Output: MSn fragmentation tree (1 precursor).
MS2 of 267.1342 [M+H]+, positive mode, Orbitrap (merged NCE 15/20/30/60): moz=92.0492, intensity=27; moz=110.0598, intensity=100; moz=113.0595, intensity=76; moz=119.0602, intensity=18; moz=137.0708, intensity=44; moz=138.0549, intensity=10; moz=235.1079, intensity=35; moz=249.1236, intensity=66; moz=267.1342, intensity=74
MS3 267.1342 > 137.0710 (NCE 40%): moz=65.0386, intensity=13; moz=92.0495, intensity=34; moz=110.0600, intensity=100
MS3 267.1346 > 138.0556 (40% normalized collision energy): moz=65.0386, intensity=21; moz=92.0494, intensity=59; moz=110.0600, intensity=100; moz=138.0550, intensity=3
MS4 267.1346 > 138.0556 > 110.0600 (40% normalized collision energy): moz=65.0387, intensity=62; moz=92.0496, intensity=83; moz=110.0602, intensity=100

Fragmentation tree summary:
C13H19N2O4+ -(C6H10O3)-> C7H9N2O+
C13H19N2O4+ -(C6H11NO2)-> C7H8NO2+ -(CO)-> C6H8NO+
1. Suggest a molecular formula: C13H18N2O4
2. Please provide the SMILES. COCC(C)(CC(=O)O)NC(=O)c1cccc(C)n1
